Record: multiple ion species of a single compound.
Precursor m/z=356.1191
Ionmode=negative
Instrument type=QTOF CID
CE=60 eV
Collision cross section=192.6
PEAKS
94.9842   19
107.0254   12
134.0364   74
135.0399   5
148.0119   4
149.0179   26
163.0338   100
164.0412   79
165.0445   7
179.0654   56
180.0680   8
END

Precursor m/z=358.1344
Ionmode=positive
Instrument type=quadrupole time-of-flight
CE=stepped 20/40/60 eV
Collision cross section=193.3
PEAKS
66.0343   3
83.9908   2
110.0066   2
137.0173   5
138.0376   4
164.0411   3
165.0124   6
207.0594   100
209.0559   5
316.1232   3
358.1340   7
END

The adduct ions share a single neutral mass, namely 357.1264 from 356.1191 as [M-H]-, 357.1271 from 358.1344 as [M+H]+.
Formula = C17H19N5O2S
Fragments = from the [M-H]- precursor, 179.0654 C9H11N2S-; 164.0412 C8H8N2S-; 163.0338 C8H7N2S-; 149.0179 C7H5N2S-; 134.0364 C6H4N3O-
Smiles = CC(=O)Nc1ncccc1NC(=O)c1cc2c(C(C)C)nn(C)c2s1
